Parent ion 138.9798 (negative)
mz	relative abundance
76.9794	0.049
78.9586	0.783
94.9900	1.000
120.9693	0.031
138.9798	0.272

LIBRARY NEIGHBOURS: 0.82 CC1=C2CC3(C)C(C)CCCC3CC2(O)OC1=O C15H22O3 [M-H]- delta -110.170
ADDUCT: [M-H]-
FORMULA: C2H5O5P
PRECURSOR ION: C2H4O5P-
FRAGMENTS: 94.9900 CH4O3P-; 78.9586 O3P-; 76.9794 CH2O2P-
NEUTRAL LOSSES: CO2 (carbon dioxide) to 94.9900, C2H4O2 (acetic acid) to 78.9586
CLASS: Organic phosphonic acids
GROUPS: carboxylic acid
SMILES: OC(=O)CP(=O)(O)O
NAME: Phosphonoacetic acid
INSTRUMENT: Orbitrap ID-X
COLLISION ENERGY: NCE 20
